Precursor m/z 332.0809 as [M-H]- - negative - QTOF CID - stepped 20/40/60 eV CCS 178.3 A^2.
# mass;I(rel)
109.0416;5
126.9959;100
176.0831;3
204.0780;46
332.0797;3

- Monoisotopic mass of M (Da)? 333.0880
- Molecular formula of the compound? C16H16ClN3O3
- Identify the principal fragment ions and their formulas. 204.0780 C10H10N3O2-; 126.9959 C6H4ClO-; 109.0416 C5H5N2O-
- Mass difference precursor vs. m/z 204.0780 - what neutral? C6H5ClO
- Annotated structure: Cc1cc(C(=O)N2CCC(Oc3cccc(Cl)c3)C2)nc(O)n1
